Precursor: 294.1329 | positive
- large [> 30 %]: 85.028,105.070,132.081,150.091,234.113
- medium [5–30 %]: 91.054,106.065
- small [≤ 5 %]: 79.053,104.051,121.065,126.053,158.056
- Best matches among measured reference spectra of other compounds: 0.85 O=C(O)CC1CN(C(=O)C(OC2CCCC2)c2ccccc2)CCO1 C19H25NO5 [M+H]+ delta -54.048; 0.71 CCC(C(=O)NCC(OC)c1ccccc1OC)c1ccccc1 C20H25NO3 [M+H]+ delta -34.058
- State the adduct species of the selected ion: [M+H]+
- Candidate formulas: C15H19NO5 (-2.4 ppm), C8H19N7O3S (-4.7 ppm), C8H16F5N5O (-6.4 ppm), C10H20ClF4N3 (-8.7 ppm), C8H19ClF3N5O (+8.9 ppm); 26 CHNOPSFCl formulas within 10 ppm
- From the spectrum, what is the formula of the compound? C15H19NO5
- Major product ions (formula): 234.113 C13H16NO3+, 150.091 C9H12NO+, 85.028 C4H5O2+
- Write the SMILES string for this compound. c1(C(OC)C(=O)N2CCOC(CC(=O)O)C2)ccccc1
- Instrument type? Bruker timsTOF Pro 2
- Collision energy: 40 eV
- CCS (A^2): 161.7
